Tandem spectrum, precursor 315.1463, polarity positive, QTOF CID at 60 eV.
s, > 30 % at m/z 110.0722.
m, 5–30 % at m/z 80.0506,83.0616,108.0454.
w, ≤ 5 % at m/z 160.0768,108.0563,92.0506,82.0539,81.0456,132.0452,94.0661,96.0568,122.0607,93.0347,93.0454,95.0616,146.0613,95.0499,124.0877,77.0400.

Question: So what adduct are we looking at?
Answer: [M+H]+
Question: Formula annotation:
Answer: C16H18N4O3
Question: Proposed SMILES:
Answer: Cn1cc(N2CC(C(=O)Nc3ccccc3O)CCC2=O)cn1
